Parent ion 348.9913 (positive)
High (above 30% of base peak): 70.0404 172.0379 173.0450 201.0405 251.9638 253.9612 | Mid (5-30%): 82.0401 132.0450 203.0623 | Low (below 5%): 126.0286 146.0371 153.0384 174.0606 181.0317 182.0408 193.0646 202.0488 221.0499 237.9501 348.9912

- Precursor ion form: [M+H]+
- Which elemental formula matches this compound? C11H8BrF3N4O
- Connectivity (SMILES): c1(Br)ccc(NC(=O)Cn2ccnn2)cc1C(F)(F)F
- Putative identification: N-[4-bromo-3-(trifluoromethyl)phenyl]-2-(1H-1,2,3-triazol-1-yl)acetamide
- Which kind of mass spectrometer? Bruker timsTOF Pro 2
- Which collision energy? 40 eV
- Collision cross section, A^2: 173.9
